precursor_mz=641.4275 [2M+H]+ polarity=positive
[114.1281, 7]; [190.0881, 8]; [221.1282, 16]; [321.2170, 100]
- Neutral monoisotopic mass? 320.2100
- Molecular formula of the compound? C18H28N2O3
- Identify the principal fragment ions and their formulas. 321.2170 C18H29N2O3+; 221.1282 C12H17N2O2+; 190.0881 C11H12NO2+; 114.1281 C7H16N+
- Which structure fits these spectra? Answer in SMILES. CC(C)NC(=O)c1ccc(C(=O)N(C)C(CO)C(C)(C)C)cc1
- Library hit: N1-(1-hydroxy-3,3-dimethylbutan-2-yl)-N1-methyl-N4-(propan-2-yl)benzene-1,4-dicarboxamide
- Instrument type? Bruker timsTOF Pro 2
- Collision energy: 40 eV
- Collision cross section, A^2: 261.4
